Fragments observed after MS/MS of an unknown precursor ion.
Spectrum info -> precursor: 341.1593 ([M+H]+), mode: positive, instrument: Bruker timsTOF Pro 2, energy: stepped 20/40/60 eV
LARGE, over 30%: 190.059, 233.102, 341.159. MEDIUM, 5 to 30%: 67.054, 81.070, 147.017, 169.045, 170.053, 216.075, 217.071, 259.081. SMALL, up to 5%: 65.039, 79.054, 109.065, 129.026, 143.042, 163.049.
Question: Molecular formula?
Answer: C16H19F3N4O
Question: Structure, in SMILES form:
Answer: O=C(CC1C=CCC1)N1CCN(c2nccc(C(F)(F)F)n2)CC1
